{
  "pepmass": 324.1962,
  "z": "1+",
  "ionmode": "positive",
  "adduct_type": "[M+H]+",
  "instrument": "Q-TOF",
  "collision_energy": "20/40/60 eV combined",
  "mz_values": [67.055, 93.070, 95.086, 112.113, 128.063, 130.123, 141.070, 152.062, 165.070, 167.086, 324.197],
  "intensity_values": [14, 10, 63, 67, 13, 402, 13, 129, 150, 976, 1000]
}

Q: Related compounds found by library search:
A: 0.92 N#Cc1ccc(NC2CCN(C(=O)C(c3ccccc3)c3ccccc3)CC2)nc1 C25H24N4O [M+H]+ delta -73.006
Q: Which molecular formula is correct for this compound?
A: C21H25NO2
Q: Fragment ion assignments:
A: 167.086 C13H11+, 165.070 C13H9+, 152.062 C12H8+, 130.123 C7H16NO+, 112.113 C7H14N+
Q: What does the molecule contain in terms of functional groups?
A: amide, alcohol, benzene ring, piperidine
Q: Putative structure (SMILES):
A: CC1CC(CO)CCN1C(=O)Cc1ccc(-c2ccccc2)cc1
